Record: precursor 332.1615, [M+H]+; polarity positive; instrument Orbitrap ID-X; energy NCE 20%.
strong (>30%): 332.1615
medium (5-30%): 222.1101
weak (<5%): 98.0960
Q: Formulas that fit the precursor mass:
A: C18H17N7 (-1.0 ppm), C10H21N9O2S (+1.0 ppm), C15H26NO5P (-1.9 ppm), C16H26ClNO4 (-2.5 ppm), C9H26ClN7O2S (-4.5 ppm); 21 CHNOPSFCl formulas within 5 ppm
Q: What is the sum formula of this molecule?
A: C18H17N7
Q: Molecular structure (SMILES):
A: c1cnc2nc(C3CCN(c4ccc5nncn5n4)CC3)ccc2c1
